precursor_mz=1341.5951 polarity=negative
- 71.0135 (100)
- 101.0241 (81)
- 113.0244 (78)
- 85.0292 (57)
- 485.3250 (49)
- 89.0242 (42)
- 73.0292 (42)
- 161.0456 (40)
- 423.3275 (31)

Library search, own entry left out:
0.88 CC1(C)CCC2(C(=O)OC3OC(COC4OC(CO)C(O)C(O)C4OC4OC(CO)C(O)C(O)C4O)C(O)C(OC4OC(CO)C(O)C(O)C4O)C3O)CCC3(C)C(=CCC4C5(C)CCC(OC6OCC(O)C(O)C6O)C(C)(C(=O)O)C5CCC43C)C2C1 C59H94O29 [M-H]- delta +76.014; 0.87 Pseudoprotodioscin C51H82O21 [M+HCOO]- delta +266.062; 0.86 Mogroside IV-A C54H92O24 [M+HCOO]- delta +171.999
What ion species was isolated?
[M+HCOO]-
MolecularFormula:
C60H96O30
Telltale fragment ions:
113.0244 = hexuronic-acid or hexose ring fragment
Classification:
Terpene glycosides
Proposed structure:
CC1(C)CCC2(C(=O)OC3OC(COC4OC(CO)C(O)C(O)C4OC4OC(CO)C(O)C(O)C4O)C(O)C(OC4OC(CO)C(O)C(O)C4O)C3O)CCC3(C)C(=CCC4C5(C)CCC(O)C(C)(C(=O)OC6OC(CO)C(O)C(O)C6O)C5CCC43C)C2C1
Which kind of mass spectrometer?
Orbitrap ID-X
CE:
NCE 60
